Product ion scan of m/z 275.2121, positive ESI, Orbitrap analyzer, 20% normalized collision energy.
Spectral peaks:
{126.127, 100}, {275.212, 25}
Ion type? [M+H]+
Suggest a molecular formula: C17H26N2O
What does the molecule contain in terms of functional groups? amide; tertiary amine; benzene ring; piperidine
Write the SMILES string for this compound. CCCN1CCCCC1C(=O)Nc1c(C)cccc1C
Can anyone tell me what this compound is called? Ropivacaine
